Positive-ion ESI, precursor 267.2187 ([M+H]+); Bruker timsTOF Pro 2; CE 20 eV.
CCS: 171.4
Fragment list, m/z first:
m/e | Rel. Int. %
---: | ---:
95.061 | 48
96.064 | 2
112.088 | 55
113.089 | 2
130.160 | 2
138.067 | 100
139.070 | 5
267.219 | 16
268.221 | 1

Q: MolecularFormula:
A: C14H26N4O
Q: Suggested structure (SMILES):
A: CCC(CC)(CC)CNC(=O)NCc1nccn1C
